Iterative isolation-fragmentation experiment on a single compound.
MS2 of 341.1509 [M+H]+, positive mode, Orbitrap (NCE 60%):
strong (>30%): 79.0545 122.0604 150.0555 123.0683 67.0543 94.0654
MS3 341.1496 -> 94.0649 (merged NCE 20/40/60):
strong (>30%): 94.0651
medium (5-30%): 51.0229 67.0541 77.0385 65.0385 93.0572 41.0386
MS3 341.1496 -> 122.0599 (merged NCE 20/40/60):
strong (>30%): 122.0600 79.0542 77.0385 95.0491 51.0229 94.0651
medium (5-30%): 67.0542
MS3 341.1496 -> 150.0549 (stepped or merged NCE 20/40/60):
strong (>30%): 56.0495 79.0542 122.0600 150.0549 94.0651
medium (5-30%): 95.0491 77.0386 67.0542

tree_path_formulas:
C19H21N2O4+ -(C13H13NO4)-> C6H8N+
C19H21N2O4+ -(C12H13NO3)-> C7H8NO+
C19H21N2O4+ -(C11H13NO2)-> C8H8NO2+
Formula	C19H20N2O4
Smiles	C1CCC2(C1)Oc1ccc(NC(=O)c3cc(CC)[nH]c(=O)c3)cc1O2
